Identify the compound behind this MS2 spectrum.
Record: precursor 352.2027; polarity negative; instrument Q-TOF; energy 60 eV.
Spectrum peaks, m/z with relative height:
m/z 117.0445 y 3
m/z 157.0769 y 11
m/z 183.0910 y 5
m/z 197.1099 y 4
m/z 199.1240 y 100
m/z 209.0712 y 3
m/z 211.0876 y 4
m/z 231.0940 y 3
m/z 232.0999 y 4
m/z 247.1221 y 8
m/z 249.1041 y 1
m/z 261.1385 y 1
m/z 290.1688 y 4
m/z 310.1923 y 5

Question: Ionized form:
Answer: [M-H]-
Question: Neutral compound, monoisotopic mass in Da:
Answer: 353.2103
Question: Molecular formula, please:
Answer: C21H27N3O2
Question: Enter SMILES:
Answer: CC(=O)N1CCC(C(=O)Nc2c(C(C)C)c(C)nc3ccccc23)CC1
